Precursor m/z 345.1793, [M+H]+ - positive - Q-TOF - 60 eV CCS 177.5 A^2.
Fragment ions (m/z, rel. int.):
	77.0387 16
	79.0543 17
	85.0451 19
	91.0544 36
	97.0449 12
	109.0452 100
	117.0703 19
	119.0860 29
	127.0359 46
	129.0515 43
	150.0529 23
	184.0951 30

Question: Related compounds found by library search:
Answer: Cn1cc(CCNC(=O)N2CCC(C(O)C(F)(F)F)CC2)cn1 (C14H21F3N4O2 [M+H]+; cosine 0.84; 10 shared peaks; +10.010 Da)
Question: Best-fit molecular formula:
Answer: C17H23F3N2O2
Question: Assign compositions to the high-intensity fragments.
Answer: 184.0951 C7H13F3NO+, 150.0529 C6H7F3N+, 129.0515 C7H7F2+, 119.0860 C9H11+, 117.0703 C9H9+, 91.0544 C7H7+, 79.0543 C6H7+, 77.0387 C6H5+
Question: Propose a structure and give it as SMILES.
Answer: Cc1cccc(CCNC(=O)N2CCC(C(O)C(F)(F)F)CC2)c1
